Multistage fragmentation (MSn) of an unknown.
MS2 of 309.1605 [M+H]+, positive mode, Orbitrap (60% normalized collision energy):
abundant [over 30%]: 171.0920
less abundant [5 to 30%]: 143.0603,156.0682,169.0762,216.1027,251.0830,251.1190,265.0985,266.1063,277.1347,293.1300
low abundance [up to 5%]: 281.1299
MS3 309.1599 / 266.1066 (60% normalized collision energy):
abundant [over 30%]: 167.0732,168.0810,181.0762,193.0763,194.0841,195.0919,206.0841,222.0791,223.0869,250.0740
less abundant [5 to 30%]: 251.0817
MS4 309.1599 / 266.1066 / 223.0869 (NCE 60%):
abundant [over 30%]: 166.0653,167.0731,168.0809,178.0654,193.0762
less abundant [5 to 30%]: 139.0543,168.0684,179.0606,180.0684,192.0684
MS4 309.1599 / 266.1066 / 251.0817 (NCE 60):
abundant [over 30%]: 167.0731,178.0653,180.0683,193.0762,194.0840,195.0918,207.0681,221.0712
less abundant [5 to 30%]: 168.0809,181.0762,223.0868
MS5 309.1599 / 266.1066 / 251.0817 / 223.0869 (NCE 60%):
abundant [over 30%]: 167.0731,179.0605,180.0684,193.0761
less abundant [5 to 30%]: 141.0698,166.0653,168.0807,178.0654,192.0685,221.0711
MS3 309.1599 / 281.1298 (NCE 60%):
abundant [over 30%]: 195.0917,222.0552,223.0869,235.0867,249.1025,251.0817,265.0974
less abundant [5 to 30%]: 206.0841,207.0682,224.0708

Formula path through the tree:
C19H21N2O2+, minus C3H7 gives C16H14N2O2+, minus C2H3O gives C14H11N2O+
C19H21N2O2+, minus C3H7 gives C16H14N2O2+, minus CH3 gives C15H11N2O2+, minus CO gives C14H11N2O+
C19H21N2O2+, minus C2H4 gives C17H17N2O2+
Question: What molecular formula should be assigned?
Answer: C19H20N2O2
Question: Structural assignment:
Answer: COc1ccc(C=C2CCCN=C2c2cccnc2)c(OC)c1
Question: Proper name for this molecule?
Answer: Gts-21
